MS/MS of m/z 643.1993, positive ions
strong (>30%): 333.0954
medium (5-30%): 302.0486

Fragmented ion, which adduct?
[2M+Na]+
Formula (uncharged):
C16H14N4O3
Exercise: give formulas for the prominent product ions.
333.0954 C16H14N4NaO3+
MS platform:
Bruker timsTOF Pro 2
Energy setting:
40 eV
CCS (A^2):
238.1
